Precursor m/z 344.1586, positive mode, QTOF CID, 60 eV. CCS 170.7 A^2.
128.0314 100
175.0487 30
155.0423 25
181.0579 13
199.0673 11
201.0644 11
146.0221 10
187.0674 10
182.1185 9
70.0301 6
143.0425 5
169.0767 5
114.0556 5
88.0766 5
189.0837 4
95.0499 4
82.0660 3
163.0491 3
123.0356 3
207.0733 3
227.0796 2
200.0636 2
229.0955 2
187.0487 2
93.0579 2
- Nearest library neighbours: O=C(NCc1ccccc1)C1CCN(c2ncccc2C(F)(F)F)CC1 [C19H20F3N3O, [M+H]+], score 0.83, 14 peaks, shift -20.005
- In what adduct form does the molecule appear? [M+H]+
- Formula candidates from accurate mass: C11H18FN9O3 (-1.0 ppm), C16H20F3N3O2 (+1.6 ppm), C15H26N3O2PS (+8.7 ppm); 51 CHNOPSFCl formulas within 10 ppm
- Anyone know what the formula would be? C16H20F3N3O2
- Can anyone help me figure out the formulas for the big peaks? 201.0644 C9H8F3N2+, 182.1185 C10H16NO2+, 175.0487 C7H6F3N2+, 146.0221 C6H3F3N+, 70.0301 C3H4NO+
- Enter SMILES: O=C(C1CCN(c2ncccc2C(F)(F)F)CC1)N1CCOCC1
